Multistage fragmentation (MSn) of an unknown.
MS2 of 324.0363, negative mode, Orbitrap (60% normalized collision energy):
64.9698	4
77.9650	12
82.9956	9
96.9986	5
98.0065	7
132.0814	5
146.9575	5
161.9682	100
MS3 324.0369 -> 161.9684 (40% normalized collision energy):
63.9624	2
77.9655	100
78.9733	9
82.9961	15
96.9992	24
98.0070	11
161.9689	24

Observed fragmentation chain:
C14H14NO4S2- -(C10H10O2)-> C4H4NO2S2-
1. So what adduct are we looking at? [M-H]-
2. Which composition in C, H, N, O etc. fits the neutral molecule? C14H15NO4S2
3. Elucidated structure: O=C(O)Cc1ccc(CCNS(=O)(=O)c2ccsc2)cc1
